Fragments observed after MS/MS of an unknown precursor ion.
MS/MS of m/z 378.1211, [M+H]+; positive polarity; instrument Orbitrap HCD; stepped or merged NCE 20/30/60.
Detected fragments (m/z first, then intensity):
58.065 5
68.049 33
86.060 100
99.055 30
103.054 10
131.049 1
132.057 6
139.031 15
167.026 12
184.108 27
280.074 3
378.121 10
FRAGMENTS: 184.108 C8H14N3O2+; 139.031 C8H8Cl+; 99.055 C4H7N2O+; 86.060 C4H8NO+; 68.049 C4H6N+
FORMULA: C18H20ClN3O4
RDBE: 10
SMILES: CCc1nnc(C2CC(O)CN2C(=O)C2COc3ccc(Cl)cc3C2)o1
